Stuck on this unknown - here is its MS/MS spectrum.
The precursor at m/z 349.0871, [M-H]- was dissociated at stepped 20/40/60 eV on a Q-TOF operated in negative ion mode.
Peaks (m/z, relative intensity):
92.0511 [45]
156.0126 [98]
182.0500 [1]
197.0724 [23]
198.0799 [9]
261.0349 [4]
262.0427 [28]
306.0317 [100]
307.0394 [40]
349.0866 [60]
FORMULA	C16H18N2O5S
SMILES	Cc1ccc(S(=O)(=O)Nc2cccc(C(=O)O)c2OC(C)C)cn1
